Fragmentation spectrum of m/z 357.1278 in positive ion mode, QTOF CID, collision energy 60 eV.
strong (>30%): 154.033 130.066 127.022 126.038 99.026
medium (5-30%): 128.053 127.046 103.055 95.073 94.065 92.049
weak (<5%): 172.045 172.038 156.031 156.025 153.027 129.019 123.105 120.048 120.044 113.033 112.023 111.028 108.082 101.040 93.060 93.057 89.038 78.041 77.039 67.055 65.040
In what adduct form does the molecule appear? [M+H]+. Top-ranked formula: C19H20N2O3S. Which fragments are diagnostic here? 130.066 = indolylmethyl (quinolinium), 77.039 = phenyl. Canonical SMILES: CCOC(=O)c1c(NC(=O)Cc2c[nH]c3ccccc23)sc(C)c1C. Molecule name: ethyl 2-[2-(1H-indol-3-yl)acetamido]-4,5-dimethylthiophene-3-carboxylate.
